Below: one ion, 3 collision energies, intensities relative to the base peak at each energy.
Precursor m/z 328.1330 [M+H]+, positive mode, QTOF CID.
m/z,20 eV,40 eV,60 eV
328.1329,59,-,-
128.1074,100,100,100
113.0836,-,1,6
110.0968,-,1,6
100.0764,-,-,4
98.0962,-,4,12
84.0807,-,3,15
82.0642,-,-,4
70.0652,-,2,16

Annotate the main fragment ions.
128.1074 C7H14NO+, 98.0962 C6H12N+, 84.0807 C5H10N+, 70.0652 C4H8N+
Top-ranked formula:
C14H21N3O4S
Write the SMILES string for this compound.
C1CN(C(C)C(=O)Nc2ccc(S(N)(=O)=O)cc2)CC(C)O1
